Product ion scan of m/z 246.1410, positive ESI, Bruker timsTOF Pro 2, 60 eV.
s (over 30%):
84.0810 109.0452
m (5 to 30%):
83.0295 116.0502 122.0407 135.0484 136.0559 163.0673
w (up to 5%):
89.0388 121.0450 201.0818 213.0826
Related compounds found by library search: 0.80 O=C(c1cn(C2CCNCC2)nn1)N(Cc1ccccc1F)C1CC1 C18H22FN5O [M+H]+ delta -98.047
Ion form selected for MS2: [M+H]+
Possible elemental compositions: C11H17F2N3O (-1.0 ppm), C14H16FN3 (+3.7 ppm), C13H21ClFN (-3.8 ppm), C8H18F3N3O2 (-5.7 ppm)
Molecular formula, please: C14H16FN3
Enter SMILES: Fc1cccc(-c2c[nH]c(C3CCCCN3)n2)c1
